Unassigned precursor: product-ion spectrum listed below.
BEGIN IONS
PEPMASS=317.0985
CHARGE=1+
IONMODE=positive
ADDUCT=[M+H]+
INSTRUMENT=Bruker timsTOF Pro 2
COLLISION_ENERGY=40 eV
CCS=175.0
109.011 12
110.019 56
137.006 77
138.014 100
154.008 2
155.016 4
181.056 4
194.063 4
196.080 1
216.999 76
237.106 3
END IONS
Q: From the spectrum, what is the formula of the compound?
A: C13H20N2O3S2
Q: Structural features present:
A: amide; sulfone; secondary amine; piperazine; thiophene
Q: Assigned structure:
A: Cc1sc(C(=O)N2CCNC(C)C2)cc1CS(C)(=O)=O
Q: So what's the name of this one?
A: 1-[4-(methanesulfonylmethyl)-5-methylthiophene-2-carbonyl]-3-methylpiperazine
